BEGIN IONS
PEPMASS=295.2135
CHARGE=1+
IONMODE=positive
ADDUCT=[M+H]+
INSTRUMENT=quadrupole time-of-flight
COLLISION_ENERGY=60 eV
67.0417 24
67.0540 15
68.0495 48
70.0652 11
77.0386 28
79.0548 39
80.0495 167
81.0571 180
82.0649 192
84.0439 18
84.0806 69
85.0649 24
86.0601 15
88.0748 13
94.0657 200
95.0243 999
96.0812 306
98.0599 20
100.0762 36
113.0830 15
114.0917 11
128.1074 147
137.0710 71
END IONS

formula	C15H26N4O2
smiles	N(C)(CC1CC(OC)CN1C)C(=O)c1ccn(C(C)C)n1
name	N-{[(2S,4S)-4-methoxy-1-methylpyrrolidin-2-yl]methyl}-N-methyl-1-(propan-2-yl)-1H-pyrazole-3-carboxamide
